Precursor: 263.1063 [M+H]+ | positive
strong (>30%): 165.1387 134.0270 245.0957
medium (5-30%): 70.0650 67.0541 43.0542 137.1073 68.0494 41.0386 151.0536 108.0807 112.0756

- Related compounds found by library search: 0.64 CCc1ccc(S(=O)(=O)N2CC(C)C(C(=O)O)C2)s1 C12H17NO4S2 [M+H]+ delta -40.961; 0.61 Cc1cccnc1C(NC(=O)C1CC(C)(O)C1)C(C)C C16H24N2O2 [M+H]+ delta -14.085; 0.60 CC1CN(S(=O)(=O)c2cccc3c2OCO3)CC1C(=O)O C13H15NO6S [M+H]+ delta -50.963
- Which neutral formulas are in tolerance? C10H18N2O4S (+1.1 ppm), C13H14F4O (+3.6 ppm), C13H17F3S (-4.9 ppm); 11 CHNOPSFCl formulas within 5 ppm
- Deduce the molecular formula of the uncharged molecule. C10H18N2O4S
- Which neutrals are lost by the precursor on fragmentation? H2O (water) to 245.0957
- Translate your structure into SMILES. O=C(O)C1CCC(NS(=O)(=O)N2CCCC2)C1
- Instrument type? Orbitrap ID-X, MSn scans merged into one pseudo-MS2
- CE: stepped or merged NCE 20/30/40/60
